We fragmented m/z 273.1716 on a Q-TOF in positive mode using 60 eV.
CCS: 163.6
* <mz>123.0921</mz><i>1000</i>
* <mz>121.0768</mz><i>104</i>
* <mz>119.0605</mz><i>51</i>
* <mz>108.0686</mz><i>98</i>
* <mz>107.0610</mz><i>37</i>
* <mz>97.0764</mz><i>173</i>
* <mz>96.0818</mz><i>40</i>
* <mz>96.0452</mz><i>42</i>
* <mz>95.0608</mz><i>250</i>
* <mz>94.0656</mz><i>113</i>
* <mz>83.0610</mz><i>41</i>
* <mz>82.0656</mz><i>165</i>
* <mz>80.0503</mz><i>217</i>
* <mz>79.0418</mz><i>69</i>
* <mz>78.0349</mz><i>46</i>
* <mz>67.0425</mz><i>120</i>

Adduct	[M+H]+
Candidate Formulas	C12H21FN4O2 (-1.9 ppm), C15H20N4O (+2.2 ppm), C15H28S2 (+4.0 ppm), C9H22F2N4O3 (-6.1 ppm), C10H20F4N4 (+7.0 ppm); 10 CHNOPSFCl formulas within 10 ppm
Formula	C15H20N4O
Precursor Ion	C15H21N4O+
Fragments	123.0921 C7H11N2+; 121.0768 C7H9N2+; 108.0686 C6H8N2+; 97.0764 C5H9N2+; 95.0608 C5H7N2+; 94.0656 C6H8N+; 82.0656 C5H8N+; 80.0503 C5H6N+
Smiles	CCN(C(=O)C(C)n1nc(C)cc1C)c1ccncc1
